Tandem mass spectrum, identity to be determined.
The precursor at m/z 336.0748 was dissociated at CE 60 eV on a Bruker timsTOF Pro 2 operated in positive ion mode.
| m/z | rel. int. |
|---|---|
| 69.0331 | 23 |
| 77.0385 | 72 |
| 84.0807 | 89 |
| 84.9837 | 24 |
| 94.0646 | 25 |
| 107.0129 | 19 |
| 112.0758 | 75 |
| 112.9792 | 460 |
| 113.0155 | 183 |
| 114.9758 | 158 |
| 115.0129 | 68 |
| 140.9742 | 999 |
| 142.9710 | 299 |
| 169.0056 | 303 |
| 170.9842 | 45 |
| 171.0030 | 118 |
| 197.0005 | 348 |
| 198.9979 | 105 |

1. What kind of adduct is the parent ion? [M+H]+
2. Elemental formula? C15H14ClN3O4
3. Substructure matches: amide; benzene ring; pyrrolidine; aryl chloride
4. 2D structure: O=C(c1cc(Cl)c2c(c1)OCCO2)N1CCCC1c1ncon1
